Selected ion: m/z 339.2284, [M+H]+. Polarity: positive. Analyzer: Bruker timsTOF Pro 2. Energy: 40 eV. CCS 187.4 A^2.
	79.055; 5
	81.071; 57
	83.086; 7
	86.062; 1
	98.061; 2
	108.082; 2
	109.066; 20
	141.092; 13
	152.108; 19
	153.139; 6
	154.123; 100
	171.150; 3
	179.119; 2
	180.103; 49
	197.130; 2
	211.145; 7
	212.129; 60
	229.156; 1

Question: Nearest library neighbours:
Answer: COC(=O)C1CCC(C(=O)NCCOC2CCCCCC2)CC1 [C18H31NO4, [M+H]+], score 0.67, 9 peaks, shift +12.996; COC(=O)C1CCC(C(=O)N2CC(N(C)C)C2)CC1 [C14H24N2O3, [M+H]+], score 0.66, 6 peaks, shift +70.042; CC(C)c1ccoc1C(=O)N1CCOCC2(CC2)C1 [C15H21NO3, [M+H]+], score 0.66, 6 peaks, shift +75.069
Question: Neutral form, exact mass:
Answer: 338.2206
Question: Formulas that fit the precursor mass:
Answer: C18H30N2O4 (+1.7 ppm), C16H32F2N2OS (+2.3 ppm), C21H29F3 (-3.0 ppm), C12H31N6O3P (+4.7 ppm), C16H29F3N2O2 (+8.9 ppm); 23 CHNOPSFCl formulas within 10 ppm
Question: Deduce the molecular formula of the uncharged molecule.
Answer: C18H30N2O4
Question: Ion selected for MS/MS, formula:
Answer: C18H31N2O4+
Question: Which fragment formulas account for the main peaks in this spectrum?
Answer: 212.129 C11H18NO3+; 180.103 C10H14NO2+; 154.123 C9H16NO+; 152.108 C9H14NO+; 141.092 C8H13O2+; 109.066 C7H9O+; 83.086 C6H11+; 81.071 C6H9+
Question: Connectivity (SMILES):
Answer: COC(=O)C1CCC(C(=O)NCCNC(=O)CC2CCCC2)CC1
